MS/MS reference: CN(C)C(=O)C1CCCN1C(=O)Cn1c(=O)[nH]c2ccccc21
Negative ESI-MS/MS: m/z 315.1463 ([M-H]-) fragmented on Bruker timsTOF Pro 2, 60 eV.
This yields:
MEDIUM [5–30 %]: 118.0309 [C7H4NO-] 142.0437 | TALL [> 30 %]: 117.0462 [C7H5N2-] 145.0411 [C8H5N2O-]
